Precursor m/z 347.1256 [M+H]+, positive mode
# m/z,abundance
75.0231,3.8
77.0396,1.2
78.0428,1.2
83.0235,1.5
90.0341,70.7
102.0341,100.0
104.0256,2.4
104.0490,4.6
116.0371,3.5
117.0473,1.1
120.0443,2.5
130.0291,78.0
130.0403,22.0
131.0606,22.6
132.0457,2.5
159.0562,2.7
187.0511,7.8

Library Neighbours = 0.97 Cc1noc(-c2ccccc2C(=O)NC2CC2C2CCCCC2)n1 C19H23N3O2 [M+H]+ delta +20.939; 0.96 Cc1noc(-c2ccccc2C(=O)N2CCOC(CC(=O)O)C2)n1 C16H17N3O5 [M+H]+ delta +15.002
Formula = C18H14N6O2
Fragments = 130.0291 C8H4NO+; 102.0341 C7H4N+; 90.0341 C6H4N+
Groups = amide; benzene ring
Smiles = Cc1noc(-c2ccccc2C(=O)Nc2cccc(-c3nnc[nH]3)c2)n1
Name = 2-(3-methyl-1,2,4-oxadiazol-5-yl)-N-[3-(4H-1,2,4-triazol-3-yl)phenyl]benzamide
Instrument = Bruker timsTOF Pro 2
Collision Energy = 60 eV
Ccs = 179.9
